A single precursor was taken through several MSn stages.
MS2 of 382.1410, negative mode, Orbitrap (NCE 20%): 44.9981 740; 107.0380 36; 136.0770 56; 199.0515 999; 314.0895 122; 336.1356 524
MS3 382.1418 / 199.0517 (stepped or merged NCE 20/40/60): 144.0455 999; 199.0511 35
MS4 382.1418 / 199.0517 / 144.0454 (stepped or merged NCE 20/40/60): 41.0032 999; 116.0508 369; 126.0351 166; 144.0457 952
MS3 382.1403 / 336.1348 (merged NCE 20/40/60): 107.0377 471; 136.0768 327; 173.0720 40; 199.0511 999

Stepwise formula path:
C20H20N3O5-, minus C9H13NO3 gives C11H7N2O2-, minus C2HNO gives C9H6NO-
C20H20N3O5-, minus CH2O2 gives C19H18N3O3-
{"adduct": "[M+HCOO]-", "formula": "C19H19N3O3", "smiles": "CCOc1ccc(NC(=O)NCc2ccnc(-c3ccco3)c2)cc1"}
